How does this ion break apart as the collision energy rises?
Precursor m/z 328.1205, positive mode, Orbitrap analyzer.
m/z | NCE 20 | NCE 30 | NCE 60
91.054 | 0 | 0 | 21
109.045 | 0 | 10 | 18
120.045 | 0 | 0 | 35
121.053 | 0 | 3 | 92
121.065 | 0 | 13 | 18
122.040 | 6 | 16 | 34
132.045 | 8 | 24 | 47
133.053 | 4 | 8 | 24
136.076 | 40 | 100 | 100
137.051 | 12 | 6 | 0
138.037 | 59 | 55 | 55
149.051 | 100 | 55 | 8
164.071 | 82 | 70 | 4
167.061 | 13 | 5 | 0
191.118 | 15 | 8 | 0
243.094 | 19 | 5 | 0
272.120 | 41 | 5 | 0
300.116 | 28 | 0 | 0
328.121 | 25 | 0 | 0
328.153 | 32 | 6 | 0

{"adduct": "[M+H]+", "fragments": "164.071 C9H10NO2+, 136.076 C8H10NO+, 132.045 C8H6NO+, 120.045 C7H6NO+, 109.045 C7H6F+, 91.054 C7H7+", "formula": "C16H14FN5O2", "smiles": "COc1ccccc1NC(=O)Cn1nnc(-c2ccccc2F)n1"}
